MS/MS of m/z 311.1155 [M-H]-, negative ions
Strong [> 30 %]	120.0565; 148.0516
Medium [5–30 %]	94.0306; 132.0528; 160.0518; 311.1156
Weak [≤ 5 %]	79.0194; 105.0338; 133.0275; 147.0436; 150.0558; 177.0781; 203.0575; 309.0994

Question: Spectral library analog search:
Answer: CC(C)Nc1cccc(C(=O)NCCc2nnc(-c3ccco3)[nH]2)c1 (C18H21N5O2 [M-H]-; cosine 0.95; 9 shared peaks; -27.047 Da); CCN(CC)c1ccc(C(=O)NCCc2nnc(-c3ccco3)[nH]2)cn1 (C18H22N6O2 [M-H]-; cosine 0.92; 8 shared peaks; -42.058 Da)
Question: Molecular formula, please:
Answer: C16H16N4O3
Question: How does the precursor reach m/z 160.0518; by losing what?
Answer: C8H9NO2
Question: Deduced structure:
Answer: O=C(NCCc1nnc(-c2ccco2)[nH]1)c1cccc(CO)c1
Question: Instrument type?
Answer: Bruker timsTOF Pro 2
Question: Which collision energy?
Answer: 40 eV
Question: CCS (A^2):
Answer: 172.2
